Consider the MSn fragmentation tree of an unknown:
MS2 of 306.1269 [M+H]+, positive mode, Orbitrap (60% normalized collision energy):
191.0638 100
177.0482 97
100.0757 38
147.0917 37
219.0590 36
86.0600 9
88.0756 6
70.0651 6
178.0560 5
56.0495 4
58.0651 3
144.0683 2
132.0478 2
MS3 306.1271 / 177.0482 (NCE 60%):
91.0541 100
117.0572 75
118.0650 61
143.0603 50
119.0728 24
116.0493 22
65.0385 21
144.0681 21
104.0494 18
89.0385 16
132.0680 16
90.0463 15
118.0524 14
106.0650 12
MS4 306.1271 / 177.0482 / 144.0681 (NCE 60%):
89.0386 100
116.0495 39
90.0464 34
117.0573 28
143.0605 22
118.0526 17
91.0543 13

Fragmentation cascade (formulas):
C15H20N3O2S+, minus C6H11NO2 gives C9H9N2S+, minus HS gives C9H8N2+
{"formula": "C15H19N3O2S", "smiles": "Cc1ccc2[nH]c(SCC(=O)N3CCOCC3)nc2c1C"}
